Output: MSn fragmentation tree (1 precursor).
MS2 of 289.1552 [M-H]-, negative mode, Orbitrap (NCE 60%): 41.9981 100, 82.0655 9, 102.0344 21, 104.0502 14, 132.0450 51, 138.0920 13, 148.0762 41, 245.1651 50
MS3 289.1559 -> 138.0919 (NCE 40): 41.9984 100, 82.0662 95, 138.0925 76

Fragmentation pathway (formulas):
C16H21N2O3- -(C8H9NO2)-> C8H12NO-
Question: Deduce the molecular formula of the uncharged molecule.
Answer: C16H22N2O3
Question: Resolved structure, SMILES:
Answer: O=C(CCC1CCCNC1)NCc1ccccc1C(=O)O
